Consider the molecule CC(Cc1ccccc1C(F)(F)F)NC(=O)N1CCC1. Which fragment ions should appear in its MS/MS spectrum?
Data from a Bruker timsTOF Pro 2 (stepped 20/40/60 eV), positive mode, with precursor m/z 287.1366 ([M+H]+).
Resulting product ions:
mz:84.0450, I:11 / mz:109.0452, I:8 / mz:115.0546, I:2 / mz:116.0510, I:8 / mz:117.0706, I:3 / mz:127.0546, I:7 / mz:144.0814, I:16 / mz:146.0535, I:7 / mz:147.0609, I:13 / mz:159.0424, I:18 / mz:164.0877, I:100 / mz:247.1244, I:4 / mz:267.1307, I:6 / mz:287.1368, I:20.
CCS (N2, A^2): 155.5
